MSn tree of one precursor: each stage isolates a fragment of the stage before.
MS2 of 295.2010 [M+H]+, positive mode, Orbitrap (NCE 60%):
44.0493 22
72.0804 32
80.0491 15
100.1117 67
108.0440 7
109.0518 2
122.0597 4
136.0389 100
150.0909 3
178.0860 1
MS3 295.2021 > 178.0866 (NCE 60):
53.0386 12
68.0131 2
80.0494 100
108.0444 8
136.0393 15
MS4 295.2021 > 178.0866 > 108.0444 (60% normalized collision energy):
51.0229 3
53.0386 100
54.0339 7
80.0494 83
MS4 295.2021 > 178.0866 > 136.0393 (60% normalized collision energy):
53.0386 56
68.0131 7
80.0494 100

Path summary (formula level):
C16H27N2O3+ -(C6H15NO)-> C10H12NO2+ -(C4H6O)-> C6H6NO+
C16H27N2O3+ -(C6H15NO)-> C10H12NO2+ -(C3H6)-> C7H6NO2+
1. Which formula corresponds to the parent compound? C16H26N2O3
2. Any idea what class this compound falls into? Benzoic acids and derivatives
3. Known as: Propoxycaine
4. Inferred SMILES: CCCOc1cc(N)ccc1C(=O)OCCN(CC)CC
